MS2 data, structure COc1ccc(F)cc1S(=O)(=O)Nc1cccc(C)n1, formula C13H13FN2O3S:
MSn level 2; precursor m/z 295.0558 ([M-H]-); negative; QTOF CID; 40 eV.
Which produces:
+++ (over 30%): [91.0301 [C5H3N2-] 107.0618 [C6H7N2-] 215.0626]
++ (5 to 30%): [125.0287 126.0105 201.0453 216.0720]
+ (up to 5%): [106.0524 199.0667 199.0708]
